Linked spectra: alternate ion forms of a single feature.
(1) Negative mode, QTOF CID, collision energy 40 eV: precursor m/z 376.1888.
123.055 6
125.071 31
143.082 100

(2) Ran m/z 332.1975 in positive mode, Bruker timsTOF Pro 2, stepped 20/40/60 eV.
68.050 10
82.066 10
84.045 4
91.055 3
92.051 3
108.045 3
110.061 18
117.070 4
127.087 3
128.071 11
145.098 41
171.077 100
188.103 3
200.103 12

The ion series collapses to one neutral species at 331.1906 from 376.1888 as [M+HCOO]-, 331.1902 from 332.1975 as [M+H]+.
1. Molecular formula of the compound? C18H25N3O3
2. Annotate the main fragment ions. from the [M+H]+ precursor, 200.103 C8H14N3O3+, 171.077 C7H11N2O3+, 145.098 C6H13N2O2+, 128.071 C6H10NO2+, 110.061 C6H8NO+
3. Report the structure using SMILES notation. NC(=O)CC1CN(C(=O)NCCC2(c3ccccc3)CC2)CC1O
